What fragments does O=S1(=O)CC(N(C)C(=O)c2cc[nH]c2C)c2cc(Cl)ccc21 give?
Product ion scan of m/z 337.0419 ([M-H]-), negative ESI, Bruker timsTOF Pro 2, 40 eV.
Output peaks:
large, above 30% of base peak: m/z 166.043 [C9H9ClN-], 130.066 [C9H8N-]
medium, 5-30%: m/z 80.051 [C5H6N-], 255.069 [C15H12ClN2-], 243.072, 228.047
small, below 5%: m/z 192.033, 137.072 [C7H9N2O-], 231.008, 137.074, 230.002
Ion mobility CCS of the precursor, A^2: 176.8
